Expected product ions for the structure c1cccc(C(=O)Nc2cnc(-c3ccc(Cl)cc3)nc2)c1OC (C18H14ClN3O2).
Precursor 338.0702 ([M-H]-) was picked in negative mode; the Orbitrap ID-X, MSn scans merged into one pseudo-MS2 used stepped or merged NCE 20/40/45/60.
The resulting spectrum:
41.9983 [25]
65.9984 [12]
125.0719 [10]
204.0330 [25]
230.0125 [100]
278.0489 [44]
322.0387 [14]
338.0697 [83]
